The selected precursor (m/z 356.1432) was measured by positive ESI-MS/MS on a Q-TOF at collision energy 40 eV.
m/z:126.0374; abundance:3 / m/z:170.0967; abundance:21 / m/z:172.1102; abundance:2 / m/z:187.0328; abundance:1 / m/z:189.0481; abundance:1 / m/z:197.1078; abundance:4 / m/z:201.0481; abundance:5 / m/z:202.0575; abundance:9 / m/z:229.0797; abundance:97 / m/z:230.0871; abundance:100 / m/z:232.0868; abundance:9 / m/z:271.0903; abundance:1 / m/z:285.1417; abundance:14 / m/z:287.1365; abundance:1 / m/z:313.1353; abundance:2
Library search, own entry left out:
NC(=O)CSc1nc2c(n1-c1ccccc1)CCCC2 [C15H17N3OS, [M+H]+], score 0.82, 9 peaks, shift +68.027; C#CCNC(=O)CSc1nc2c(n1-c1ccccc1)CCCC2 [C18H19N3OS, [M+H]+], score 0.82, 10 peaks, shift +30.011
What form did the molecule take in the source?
[M+H-NH3]+
Neutral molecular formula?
C19H24N4O2S
Best-matching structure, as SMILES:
CC(C)C(Sc1nc2c(n1-c1ccccc1)CCCC2)C(=O)NC(N)=O
